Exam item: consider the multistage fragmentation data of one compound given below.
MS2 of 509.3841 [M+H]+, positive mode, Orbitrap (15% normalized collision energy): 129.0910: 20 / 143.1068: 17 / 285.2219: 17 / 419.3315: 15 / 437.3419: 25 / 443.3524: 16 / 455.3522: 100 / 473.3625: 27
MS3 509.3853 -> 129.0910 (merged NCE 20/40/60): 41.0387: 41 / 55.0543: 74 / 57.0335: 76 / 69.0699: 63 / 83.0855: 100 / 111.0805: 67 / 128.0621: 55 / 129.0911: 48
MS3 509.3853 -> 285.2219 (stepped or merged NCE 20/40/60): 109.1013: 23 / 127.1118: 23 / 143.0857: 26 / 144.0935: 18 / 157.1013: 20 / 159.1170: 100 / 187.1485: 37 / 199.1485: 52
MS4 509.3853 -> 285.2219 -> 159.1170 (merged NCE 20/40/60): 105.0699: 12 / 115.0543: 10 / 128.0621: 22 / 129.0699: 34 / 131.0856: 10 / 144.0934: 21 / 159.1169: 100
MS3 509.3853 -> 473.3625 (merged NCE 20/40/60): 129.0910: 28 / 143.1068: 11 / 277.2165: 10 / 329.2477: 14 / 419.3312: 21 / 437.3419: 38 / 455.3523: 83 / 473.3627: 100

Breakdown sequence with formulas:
C30H53O6+ -(C23H40O4)-> C7H13O2+
C30H53O6+ -(C10H24O5)-> C20H29O+ -(C8H14O)-> C12H15+
C30H53O6+ -(H4O2)-> C30H49O4+
Q: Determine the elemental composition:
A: C30H52O6
Q: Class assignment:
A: Triterpenoids
Q: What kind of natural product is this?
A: Terpenoids / Triterpenoids / Lanostane, Tirucallane and Euphane triterpenoids
Q: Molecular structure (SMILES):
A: CC(C)(O)C(O)CCC(CO)C1CCC2(C)C3=C(CC(O)C12C)C1(C)CC(O)C(O)C(C)(C)C1CC3
Q: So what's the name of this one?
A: Fasciculol C
Q: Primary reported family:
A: Strophariaceae
